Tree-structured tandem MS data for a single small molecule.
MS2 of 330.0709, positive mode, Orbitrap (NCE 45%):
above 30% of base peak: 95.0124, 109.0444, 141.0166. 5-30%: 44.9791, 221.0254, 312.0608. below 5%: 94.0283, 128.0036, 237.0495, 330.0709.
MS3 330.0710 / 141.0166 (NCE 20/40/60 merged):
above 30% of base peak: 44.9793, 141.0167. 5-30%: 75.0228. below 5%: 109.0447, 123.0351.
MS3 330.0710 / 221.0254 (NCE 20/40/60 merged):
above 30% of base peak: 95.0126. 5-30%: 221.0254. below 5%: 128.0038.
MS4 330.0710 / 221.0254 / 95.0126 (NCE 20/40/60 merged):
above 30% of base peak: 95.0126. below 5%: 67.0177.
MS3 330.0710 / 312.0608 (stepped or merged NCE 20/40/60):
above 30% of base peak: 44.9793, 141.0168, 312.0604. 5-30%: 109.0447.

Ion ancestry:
C16H13FN3O2S+, minus C9H7N3O2 gives C7H6FS+
C16H13FN3O2S+, minus C7H6F gives C9H7N3O2S+, minus C4H4N3S gives C5H3O2+
C16H13FN3O2S+, minus H2O gives C16H11FN3OS+
Ion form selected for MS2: [M+H]+. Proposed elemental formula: C16H12FN3O2S. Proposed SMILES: O=C(Nc1ccc(SCc2ccccc2F)nn1)c1ccco1.
